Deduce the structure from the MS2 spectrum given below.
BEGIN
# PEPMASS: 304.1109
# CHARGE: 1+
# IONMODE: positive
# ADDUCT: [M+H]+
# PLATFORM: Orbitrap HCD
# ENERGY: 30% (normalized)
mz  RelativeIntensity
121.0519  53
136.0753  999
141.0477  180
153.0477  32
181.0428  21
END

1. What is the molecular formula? C15H17N3O2S
2. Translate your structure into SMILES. COc1ccccc1NCC(=O)NN=Cc1sccc1C
